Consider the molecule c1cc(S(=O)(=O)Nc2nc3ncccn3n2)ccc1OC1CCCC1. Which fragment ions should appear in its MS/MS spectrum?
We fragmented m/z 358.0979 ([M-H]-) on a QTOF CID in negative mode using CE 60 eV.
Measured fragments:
strong (>30%): 119.0366 [C5H3N4-]
medium (5-30%): 92.0266 108.0217
CCS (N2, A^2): 191.4
